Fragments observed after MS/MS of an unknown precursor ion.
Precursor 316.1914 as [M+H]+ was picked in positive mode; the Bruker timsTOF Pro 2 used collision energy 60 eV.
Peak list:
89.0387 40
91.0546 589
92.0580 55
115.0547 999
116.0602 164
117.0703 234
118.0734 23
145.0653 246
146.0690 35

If [M+H]+ is correct, the neutral compound is 316.1914 - 1.0073 = 315.1841 Da.
Of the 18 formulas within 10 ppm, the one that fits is C19H25NO3 (+2.2 ppm, RDBE 8).
Consistent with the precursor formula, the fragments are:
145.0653 C10H9O+, loss of C9H17NO2
117.0703 C9H9+, loss of C10H17NO3
115.0547 C9H7+, loss of C10H19NO3
91.0546 C7H7+, loss of C12H19NO3; benzyl/tropylium
89.0387 C7H5+, loss of C12H21NO3
Proposed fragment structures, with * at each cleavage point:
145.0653 *C(=O)c1cccc(C2CC2)c1
117.0703 *c1cccc(C2CC2)c1
115.0547 *c1cccc(C2CC2)c1
Record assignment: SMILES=CC(C)(C(=O)O)C1CCCN(C(=O)c2cccc(C3CC3)c2)C1; formula=C19H25NO3
Stereochemistry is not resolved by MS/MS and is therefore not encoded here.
